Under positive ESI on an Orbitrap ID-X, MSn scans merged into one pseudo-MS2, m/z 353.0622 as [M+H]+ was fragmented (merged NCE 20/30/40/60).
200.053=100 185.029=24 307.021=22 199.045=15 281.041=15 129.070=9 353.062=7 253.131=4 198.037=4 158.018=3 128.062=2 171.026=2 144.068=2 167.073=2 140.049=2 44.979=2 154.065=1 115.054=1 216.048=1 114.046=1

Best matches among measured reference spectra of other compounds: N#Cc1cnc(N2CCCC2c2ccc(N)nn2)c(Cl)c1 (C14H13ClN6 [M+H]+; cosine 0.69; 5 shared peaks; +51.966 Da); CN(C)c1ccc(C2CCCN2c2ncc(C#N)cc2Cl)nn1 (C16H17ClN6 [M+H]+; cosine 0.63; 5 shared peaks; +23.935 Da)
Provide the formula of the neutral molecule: C15H16N2O4S2
Fragment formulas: 307.021 C13H11N2O3S2+; 281.041 C12H13N2O2S2+; 200.053 C12H10NS+
Which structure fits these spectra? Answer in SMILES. CCOC(=O)NS(=O)(=O)c1cnccc1Sc1cccc(C)c1
